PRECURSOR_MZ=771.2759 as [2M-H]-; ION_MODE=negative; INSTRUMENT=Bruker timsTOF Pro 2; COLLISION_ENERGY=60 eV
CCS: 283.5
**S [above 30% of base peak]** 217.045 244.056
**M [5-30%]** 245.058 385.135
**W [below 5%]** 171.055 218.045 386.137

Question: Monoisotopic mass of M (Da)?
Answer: 386.1413
Question: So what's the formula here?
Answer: C19H22N4O3S
Question: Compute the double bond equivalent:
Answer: 11
Question: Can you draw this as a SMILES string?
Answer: CC(NC(=O)Nc1nc(-c2ccc3c(c2)CCC(=O)N3)cs1)C1CCOC1
Question: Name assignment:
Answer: 3-[4-(2-oxo-1,2,3,4-tetrahydroquinolin-6-yl)-1,3-thiazol-2-yl]-1-[1-(oxolan-3-yl)ethyl]urea
